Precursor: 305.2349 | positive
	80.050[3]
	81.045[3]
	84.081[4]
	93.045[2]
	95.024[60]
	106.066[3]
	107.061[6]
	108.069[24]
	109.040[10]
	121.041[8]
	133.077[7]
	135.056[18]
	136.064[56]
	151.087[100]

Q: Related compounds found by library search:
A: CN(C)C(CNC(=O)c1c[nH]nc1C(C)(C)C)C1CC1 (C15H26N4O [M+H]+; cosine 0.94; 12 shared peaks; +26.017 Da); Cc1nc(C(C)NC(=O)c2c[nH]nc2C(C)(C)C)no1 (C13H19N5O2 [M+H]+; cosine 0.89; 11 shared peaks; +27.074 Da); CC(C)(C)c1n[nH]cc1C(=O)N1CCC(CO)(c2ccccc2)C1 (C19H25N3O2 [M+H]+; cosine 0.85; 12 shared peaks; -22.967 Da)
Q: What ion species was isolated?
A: [M+H]+
Q: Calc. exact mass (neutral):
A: 304.2263
Q: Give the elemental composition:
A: C17H28N4O
Q: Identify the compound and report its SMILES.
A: CC1CN(C(=O)c2c[nH]nc2C(C)(C)C)CCN(C2CC2)C1
Q: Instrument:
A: Bruker timsTOF Pro 2
Q: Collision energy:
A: 60 eV
